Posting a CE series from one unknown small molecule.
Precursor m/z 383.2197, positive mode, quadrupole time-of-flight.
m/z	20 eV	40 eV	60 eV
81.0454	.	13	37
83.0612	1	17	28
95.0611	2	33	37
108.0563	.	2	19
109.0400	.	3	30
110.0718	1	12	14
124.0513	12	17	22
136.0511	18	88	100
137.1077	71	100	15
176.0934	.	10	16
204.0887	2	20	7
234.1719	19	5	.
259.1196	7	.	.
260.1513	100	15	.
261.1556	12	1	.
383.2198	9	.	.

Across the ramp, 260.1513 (C13H18N5O+) is the base peak at the low end and 136.0511 (C6H6N3O+) at the high end.
Precursor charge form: [M+H]+. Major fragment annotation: 260.1513 C13H18N5O+; 234.1719 C12H20N5+; 204.0887 C9H10N5O+; 176.0934 C8H10N5+; 137.1077 C8H13N2+; 136.0511 C6H6N3O+; 124.0513 C5H6N3O+; 110.0718 C5H8N3+. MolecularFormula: C20H26N6O2. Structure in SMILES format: COc1ccccc1NC(=O)c1c(C)n[nH]c1NCc1ccnn1CC(C)C.
